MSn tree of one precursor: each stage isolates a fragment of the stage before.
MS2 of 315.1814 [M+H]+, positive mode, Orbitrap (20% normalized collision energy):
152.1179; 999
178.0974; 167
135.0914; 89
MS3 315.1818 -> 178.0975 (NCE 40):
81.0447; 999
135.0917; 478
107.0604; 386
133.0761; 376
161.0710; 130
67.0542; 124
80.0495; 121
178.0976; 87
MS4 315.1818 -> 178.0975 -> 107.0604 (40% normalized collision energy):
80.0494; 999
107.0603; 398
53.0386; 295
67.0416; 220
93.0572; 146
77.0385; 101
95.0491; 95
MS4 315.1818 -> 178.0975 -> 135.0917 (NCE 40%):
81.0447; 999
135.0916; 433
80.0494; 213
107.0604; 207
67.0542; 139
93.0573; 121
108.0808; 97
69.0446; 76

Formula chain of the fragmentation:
C17H23N4O2+ -(C8H11NO)-> C9H12N3O+ -(C3H5NO)-> C6H7N2+
C17H23N4O2+ -(C8H11NO)-> C9H12N3O+ -(CHNO)-> C8H11N2+
Formula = C17H22N4O2
Smiles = COCc1cccc(NC(=O)N2CCCCC2c2ccn[nH]2)c1
